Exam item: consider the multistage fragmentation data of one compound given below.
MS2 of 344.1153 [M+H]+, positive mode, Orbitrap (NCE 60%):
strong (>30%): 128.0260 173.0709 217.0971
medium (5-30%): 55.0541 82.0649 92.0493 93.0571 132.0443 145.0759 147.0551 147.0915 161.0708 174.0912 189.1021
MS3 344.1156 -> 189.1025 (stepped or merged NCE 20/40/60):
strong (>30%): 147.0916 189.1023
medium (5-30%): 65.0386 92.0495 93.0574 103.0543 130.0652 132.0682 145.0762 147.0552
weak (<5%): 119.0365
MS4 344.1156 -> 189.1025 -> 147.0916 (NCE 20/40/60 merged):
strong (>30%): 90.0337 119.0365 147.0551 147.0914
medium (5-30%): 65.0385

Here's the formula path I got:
C18H19ClN3O2+ -(C7H6ClNO)-> C11H13N2O+ -(C2H2O)-> C9H11N2+
FORMULA: C18H18ClN3O2
SMILES: O=C(Nc1cccc(N2CCCCC2=O)c1)Nc1ccccc1Cl
